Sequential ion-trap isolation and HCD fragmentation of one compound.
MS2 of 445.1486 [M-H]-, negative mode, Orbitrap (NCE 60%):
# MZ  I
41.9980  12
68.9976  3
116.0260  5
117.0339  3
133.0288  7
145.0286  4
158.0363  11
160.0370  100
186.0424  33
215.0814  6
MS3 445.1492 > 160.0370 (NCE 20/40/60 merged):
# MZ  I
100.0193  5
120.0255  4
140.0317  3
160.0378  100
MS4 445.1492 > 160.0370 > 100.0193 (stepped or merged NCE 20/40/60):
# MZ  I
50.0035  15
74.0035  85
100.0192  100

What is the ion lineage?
C22H20F3N4O3- -(C15H15N3O3)-> C7H5F3N- -(F3H3)-> C7H2N-
FORMULA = C22H21F3N4O3
SMILES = CCOc1ccc(-c2ccc(=O)n(CCNC(=O)Nc3ccc(C(F)(F)F)cc3)n2)cc1
